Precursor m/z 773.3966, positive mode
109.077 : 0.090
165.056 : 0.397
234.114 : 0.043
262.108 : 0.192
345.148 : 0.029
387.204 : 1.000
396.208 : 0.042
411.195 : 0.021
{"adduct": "[2M+H]+", "neutral_mass": "386.1954", "formula": "C20H26N4O4", "fragments": "234.114 C13H16NO3+; 165.056 C9H9O3+; 109.077 C6H9N2+", "smiles": "O=C(c1ccc(OC)cc1OC)N1CCCC1C(=O)NCc1cc(C)nn1C", "instrument": "Bruker timsTOF Pro 2", "collision_energy": "20/40/60 eV combined", "ccs": "268.4"}
